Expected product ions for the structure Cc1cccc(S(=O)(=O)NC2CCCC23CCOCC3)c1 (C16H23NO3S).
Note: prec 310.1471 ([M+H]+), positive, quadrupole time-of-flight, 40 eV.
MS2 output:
67.054 (13)  69.069 (2)  77.038 (9)  79.054 (14)  81.069 (3)  91.054 (19)  93.070 (28)  95.086 (100)  105.070 (3)  109.101 (9)  121.101 (8)  139.112 (5).
CCS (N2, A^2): 167.2
